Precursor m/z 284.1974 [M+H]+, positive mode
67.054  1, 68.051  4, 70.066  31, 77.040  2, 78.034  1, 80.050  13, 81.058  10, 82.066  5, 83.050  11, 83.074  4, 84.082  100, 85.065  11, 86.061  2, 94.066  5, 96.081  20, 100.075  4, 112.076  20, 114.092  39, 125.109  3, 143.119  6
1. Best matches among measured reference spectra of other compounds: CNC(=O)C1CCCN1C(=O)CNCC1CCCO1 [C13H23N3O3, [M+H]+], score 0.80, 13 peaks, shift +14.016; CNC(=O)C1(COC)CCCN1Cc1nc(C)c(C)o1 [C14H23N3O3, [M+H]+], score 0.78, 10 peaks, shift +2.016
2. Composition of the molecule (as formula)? C14H25N3O3
3. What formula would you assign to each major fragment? 114.092 C6H12NO+, 112.076 C6H10NO+, 96.081 C6H10N+, 84.082 C5H10N+, 70.066 C4H8N+
4. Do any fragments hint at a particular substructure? 84.082 = tetrahydropyridinium (piperidine type)
5. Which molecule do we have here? N-methyl-1-(2-{[(oxolan-2-yl)methyl]amino}acetyl)piperidine-3-carboxamide
6. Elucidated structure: CNC(=O)C1CCCN(C(=O)CNCC2CCCO2)C1
7. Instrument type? Bruker timsTOF Pro 2
8. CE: 60 eV
9. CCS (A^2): 167.8
